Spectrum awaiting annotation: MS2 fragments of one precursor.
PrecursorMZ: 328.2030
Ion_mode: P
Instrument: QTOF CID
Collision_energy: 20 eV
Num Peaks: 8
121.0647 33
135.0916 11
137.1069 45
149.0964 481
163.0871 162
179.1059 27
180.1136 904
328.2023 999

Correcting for [M+H]+, the parent compound comes out at 328.2030 - 1.0073 = 327.1957 Da.
Of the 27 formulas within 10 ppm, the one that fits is C19H25N3O2 (+3.2 ppm, RDBE 9).
Annotated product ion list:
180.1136 C9H14N3O+, loss of C10H12O
163.0871 C9H11N2O+, loss of C10H15NO
149.0964 C10H13O+, loss of C9H13N3O
137.1069 C8H13N2+, loss of C11H13NO2
For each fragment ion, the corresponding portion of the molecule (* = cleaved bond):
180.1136 *NC(=O)NC(CC)c1ccncc1
163.0871 *C(=O)NC(CC)c1ccncc1
149.0964 *C(C)(C)c1ccccc1OC
137.1069 *NC(CC)c1ccncc1
Our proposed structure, c1cccc(OC)c1C(C)(C)NC(=O)NC(CC)c1ccncc1, matches the formula C19H25N3O2.
